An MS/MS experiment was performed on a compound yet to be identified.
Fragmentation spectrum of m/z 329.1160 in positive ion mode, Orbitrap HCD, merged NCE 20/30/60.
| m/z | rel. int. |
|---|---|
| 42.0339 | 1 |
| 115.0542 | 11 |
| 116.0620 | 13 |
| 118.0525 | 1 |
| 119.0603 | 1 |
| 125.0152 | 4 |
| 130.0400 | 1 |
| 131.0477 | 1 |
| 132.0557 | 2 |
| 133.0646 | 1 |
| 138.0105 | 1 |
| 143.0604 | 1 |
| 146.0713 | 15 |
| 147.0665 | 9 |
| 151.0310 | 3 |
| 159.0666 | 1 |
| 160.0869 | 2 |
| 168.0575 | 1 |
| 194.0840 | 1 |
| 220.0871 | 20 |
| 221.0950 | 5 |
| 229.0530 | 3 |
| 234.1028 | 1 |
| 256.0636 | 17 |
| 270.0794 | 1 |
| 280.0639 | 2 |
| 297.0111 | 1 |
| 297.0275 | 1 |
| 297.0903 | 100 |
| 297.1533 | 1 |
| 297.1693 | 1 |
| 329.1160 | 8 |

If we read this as [M+H]+, the neutral should be 329.1160 - 1.0073 = 328.1087 Da.
33 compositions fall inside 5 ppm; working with C17H17ClN4O (-1.1 ppm; RDBE 11).
Identify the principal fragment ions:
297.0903 C16H14ClN4+, loss of methanol (CH4O)
147.0665 C7H7N4+, loss of C10H11ClO
125.0152 C7H6Cl+, loss of C10H12N4O; chlorobenzyl
116.0620 C9H8+, loss of C8H10ClN4O
115.0542 C9H7+, loss of C8H11ClN4O
Candidate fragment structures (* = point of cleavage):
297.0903 *C(C)(CNc1ncnc2cnccc12)c1cccc(Cl)c1
147.0665 *Nc1ncnc2cnccc12
Verdict: c1(C(C)(CNc2ncnc3cnccc23)OC)cccc(Cl)c1 (formula C17H17ClN4O).
